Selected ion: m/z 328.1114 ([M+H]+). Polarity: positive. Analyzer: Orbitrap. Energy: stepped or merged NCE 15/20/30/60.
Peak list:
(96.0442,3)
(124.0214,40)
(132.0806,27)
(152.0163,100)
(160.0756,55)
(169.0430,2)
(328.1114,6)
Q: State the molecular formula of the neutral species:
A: C17H17N3O2S
Q: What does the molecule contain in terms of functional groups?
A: amide, lactam, thioether, benzene ring, pyridine
Q: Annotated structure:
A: O=C(CSc1ccccn1)NCc1ccc2c(c1)CCC(=O)N2
